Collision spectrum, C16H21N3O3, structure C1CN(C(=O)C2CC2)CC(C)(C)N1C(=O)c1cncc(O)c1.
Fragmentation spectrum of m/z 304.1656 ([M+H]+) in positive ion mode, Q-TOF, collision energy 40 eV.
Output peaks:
69.034 | 8 C4H5O+
94.029 | 15 C5H4NO+
98.097 | 4 C6H12N+
122.024 | 38 C6H4NO2+
164.083 | 2 C8H10N3O+
165.067 | 100 C8H9N2O2+
165.140 | 2 C10H17N2+
166.123 | 8 C10H16NO+
218.128 | 3 C12H16N3O+
